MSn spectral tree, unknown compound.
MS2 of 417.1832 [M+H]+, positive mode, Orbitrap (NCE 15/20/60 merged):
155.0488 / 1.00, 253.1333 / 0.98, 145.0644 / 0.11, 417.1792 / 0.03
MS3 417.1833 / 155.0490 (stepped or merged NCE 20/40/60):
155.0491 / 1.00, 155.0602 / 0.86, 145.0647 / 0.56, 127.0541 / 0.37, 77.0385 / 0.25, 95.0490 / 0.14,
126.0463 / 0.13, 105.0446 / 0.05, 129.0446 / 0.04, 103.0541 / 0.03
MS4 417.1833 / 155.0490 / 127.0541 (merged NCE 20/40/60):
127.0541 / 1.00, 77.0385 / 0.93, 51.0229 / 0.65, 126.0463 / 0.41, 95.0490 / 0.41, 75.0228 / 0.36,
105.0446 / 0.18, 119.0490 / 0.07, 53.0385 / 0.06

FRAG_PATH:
C23H22FN6O+, minus C12H15FN6 gives C11H7O+, minus CO gives C10H7+
1. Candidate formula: C23H21FN6O
2. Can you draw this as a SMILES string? O=C(c1cccc2ccccc12)N1CCN(Cc2nnnn2-c2cccc(F)c2)CC1
